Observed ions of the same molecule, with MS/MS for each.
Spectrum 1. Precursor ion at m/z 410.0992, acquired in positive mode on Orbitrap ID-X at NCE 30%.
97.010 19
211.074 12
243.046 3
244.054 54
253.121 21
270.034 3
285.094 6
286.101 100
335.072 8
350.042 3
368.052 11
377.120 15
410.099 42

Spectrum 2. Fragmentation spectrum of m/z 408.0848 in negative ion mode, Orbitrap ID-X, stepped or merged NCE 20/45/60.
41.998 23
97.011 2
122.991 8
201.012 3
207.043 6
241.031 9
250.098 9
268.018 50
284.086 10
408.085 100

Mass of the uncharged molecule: 409.0919 from 410.0992 as [M+H]+, 409.0921 from 408.0848 as [M-H]-.
FORMULA	C21H19N3O2S2
FRAGMENTS	from the [M+H]+ precursor, 377.120 C21H19N3O2S+; 368.052 C18H14N3O2S2+; 286.101 C15H16N3OS+; 244.054 C12H10N3OS+; 97.010 C5H5S+
SMILES	CC(C)N1C(=O)c2cccnc2Sc2cc(NC(=O)Cc3ccsc3)ccc21
NAME	N-(6-isopropyl-5-oxo-5,6-dihydropyrido[2,3-b][1,5]benzothiazepin-9-yl)-2-(3-thienyl)acetamide
